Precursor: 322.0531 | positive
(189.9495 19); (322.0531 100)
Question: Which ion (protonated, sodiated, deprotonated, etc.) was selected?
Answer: [M+H]+
Question: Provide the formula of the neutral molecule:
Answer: C18H11NO3S
Question: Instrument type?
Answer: Orbitrap ID-X
Question: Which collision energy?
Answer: 20% (normalized)
